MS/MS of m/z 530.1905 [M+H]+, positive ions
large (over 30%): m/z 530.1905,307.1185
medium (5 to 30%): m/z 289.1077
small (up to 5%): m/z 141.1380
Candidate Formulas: C16H31F4N5O8S (+0.5 ppm), C28H22F3N7O (-1.1 ppm), C27H29F2N3O4S (-2.8 ppm), C21H35Cl2F2N5O2S (-4.6 ppm); 212 CHNOPSFCl formulas within 5 ppm
Formula: C28H22F3N7O
Fragments: 289.1077 C17H13N4O+
Class: Benzenoids > Benzene and substituted derivatives > Anilides
Smiles: N(C(=O)c1ccc(C)c(Nc2nccc(-c3cccnc3)n2)c1)c1cc(-n2cnc(C)c2)cc(C(F)(F)F)c1
Name: Nilotinib
Instrument: Orbitrap ID-X
Collision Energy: 20% (normalized)
